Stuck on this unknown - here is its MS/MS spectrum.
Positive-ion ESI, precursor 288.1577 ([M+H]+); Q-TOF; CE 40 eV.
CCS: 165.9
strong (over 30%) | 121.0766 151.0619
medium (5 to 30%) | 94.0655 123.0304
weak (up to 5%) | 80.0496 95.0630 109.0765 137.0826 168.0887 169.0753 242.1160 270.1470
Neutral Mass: 287.1495
Precursor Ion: C13H18N7O+
Fragments: 151.0619 C6H7N4O+; 123.0304 C4H3N4O+; 121.0766 C7H9N2+
Formula: C13H17N7O
Rdbe: 9
Groups: amide; aniline nitrogen; pyrazole
Smiles: O=C(c1nc2n(n1)CCCN2)N1CCCc2n[nH]cc2C1
Name: 5-{4H,5H,6H,7H-[1,2,4]triazolo[1,5-a]pyrimidine-2-carbonyl}-2H,4H,5H,6H,7H,8H-pyrazolo[4,3-c]azepine
